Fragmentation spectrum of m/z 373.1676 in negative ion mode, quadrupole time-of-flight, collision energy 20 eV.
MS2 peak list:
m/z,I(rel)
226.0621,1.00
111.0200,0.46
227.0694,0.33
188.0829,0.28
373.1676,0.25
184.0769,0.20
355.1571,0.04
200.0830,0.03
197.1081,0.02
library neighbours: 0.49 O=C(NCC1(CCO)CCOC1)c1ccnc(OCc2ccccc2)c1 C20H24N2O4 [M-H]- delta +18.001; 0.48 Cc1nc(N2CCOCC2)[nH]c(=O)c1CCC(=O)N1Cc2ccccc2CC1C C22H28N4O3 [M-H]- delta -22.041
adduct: [M-H]-
candidate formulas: C22H22N4O2 (+1.6 ppm), C18H27FO7 (+2.1 ppm), C14H32ClN2O5P (+3.0 ppm), C11H24F2N6O6 (+6.2 ppm); 81 CHNOPSFCl formulas within 10 ppm
formula: C22H22N4O2
fragments: 227.0694 C12H9N3O2-; 226.0621 C12H8N3O2-; 111.0200 C4H3N2O2-
groups: amide; lactam; tertiary amine; nitrile; benzene ring
smiles: N#Cc1cccc(CNC(=O)CN2CC(=O)Nc3cccc4c3C2CCC4)c1
name: N-[(3-cyanophenyl)methyl]-2-{12-oxo-10,13-diazatricyclo[7.4.1.0,5,14]tetradeca-1,3,5(14)-trien-10-yl}acetamide
